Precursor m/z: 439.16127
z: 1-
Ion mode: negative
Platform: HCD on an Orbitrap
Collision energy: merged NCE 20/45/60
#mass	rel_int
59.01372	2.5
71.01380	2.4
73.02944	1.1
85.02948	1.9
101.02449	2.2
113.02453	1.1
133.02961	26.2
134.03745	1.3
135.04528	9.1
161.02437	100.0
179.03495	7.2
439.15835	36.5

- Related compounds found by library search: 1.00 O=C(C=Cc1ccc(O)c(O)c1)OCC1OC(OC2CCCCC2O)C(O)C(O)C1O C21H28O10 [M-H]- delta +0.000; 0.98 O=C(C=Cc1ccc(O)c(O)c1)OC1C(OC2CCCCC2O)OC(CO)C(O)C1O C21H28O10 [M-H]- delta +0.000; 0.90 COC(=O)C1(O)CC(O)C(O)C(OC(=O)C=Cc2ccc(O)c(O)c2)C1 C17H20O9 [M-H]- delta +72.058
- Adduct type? [M-H]-
- Which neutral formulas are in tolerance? C24H31Cl2FO2 (+0.1 ppm), C21H28O10 (+0.7 ppm), C14H29Cl2F3N6O2 (+1.0 ppm); 113 CHNOPSFCl formulas within 5 ppm
- MolecularFormula: C21H28O10
